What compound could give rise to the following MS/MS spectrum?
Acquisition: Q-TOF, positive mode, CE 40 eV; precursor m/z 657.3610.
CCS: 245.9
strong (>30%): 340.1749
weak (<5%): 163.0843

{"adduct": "[2M+Na]+", "formula": "C16H23N5O2", "name": "1-{[3-(1,5-dimethyl-1H-pyrazol-4-yl)-1,2-oxazol-5-yl]methyl}-N,N-dimethylpyrrolidine-2-carboxamide", "smiles": "Cc1c(-c2cc(CN3CCCC3C(=O)N(C)C)on2)cnn1C"}
